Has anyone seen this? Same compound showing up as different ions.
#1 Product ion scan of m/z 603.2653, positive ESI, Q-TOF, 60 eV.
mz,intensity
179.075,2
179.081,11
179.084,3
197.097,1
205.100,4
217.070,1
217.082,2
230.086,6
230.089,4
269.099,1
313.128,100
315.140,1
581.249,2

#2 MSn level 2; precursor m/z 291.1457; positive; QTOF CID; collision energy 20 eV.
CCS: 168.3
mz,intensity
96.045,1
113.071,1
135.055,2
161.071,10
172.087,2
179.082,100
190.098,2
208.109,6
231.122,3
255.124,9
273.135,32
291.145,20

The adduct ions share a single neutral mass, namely 290.1380 from 603.2653 as [2M+Na]+, 290.1384 from 291.1457 as [M+H]+.
Formula	C14H18N4O3
Fragments	from the [2M+Na]+ precursor, 313.128 C14H18N4NaO3+, 179.081 C9H11N2O2+
Smiles	Cc1cc(CNC(=O)c2n[nH]c3c2CC(C)OC3C)no1
Name	rac-(5R,7S)-5,7-dimethyl-N-[(5-methyl-1,2-oxazol-3-yl)methyl]-1H,4H,5H,7H-pyrano[3,4-c]pyrazole-3-carboxamide
